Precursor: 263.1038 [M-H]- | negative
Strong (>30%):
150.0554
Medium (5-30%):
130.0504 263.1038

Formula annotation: C13H16N2O4
What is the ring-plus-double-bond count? 7
What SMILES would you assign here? O=C(O)C1COCCN1C(=O)CCc1cccnc1
MS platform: Orbitrap ID-X
Collision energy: NCE 20
